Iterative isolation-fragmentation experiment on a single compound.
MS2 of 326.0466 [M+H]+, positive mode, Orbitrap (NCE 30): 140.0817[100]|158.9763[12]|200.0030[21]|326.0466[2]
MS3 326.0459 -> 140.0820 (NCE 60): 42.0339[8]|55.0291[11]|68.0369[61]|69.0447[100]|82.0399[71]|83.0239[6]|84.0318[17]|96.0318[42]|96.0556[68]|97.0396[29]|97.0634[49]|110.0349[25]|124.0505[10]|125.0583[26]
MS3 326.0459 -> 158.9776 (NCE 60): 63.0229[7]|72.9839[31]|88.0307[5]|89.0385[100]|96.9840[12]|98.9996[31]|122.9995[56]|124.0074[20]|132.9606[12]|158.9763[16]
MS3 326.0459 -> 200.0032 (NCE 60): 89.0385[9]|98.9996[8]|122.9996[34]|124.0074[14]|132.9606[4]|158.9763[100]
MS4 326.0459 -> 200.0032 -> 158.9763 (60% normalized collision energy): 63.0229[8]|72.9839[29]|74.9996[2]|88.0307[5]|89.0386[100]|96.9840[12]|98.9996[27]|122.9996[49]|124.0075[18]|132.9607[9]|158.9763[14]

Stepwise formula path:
C14H14Cl2N3O2+ -(C8H4Cl2O)-> C6H10N3O+
C14H14Cl2N3O2+ -(C5H6N2O2)-> C9H8Cl2N+ -(C2H3N)-> C7H5Cl2+
Formula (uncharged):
C14H13Cl2N3O2
Annotated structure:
n1cc(OC)cnc1N(C)C(=O)Cc1c(Cl)cccc1Cl
